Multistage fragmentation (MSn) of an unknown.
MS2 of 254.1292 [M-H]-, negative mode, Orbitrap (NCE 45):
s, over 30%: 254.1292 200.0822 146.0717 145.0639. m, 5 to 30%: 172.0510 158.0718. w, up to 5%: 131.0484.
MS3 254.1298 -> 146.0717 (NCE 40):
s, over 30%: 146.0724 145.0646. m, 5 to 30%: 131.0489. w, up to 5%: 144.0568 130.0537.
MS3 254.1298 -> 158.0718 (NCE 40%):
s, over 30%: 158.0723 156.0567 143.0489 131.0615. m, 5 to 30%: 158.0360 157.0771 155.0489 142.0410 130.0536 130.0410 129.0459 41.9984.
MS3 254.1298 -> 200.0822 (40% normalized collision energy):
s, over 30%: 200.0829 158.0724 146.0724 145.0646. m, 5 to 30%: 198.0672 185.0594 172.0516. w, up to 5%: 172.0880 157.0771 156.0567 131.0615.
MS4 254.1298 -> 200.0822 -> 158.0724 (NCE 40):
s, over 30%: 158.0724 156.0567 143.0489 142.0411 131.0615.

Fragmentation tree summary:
C15H16N3O- -(C7H8O)-> C8H8N3-
C15H16N3O- -(C6H8O)-> C9H8N3-
C15H16N3O- -(C4H6)-> C11H10N3O- -(C2H2O)-> C9H8N3-
- Give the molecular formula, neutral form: C15H17N3O
- What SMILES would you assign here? Cc1nc2ccc(NC(=O)C3CC4CC4C3)cc2[nH]1
